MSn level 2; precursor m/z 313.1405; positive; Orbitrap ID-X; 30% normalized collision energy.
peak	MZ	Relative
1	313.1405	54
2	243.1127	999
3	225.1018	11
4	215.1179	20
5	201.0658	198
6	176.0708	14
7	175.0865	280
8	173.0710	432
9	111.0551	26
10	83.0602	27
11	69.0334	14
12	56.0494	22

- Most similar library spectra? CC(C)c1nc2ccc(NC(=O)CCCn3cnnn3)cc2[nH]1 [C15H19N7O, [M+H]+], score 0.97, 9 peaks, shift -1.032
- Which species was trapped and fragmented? [M+H]+
- Possible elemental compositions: C15H16N6O2 (-0.8 ppm), C12H22F2N2O3S (+4.2 ppm), C13H29O2PS2 (-4.6 ppm); 20 CHNOPSFCl formulas within 5 ppm
- Which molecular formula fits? C15H16N6O2
- Groups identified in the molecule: amide; benzene ring; pyridine
- Tentative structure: c1cc2c(C)cc(=O)[nH]c2cc1NC(=O)CCCn1cnnn1
